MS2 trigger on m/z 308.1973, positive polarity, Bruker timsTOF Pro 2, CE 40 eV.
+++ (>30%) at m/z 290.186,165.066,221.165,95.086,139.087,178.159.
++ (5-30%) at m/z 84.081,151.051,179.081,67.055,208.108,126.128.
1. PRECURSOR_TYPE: [M+H]+
2. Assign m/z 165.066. C8H9N2O2+
3. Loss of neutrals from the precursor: H2O (water) to 290.186
4. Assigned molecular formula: C16H25N3O3
5. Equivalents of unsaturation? 6
6. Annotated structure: O=C(NC1CCN(CC2(O)CCCCC2)CC1)c1ccon1
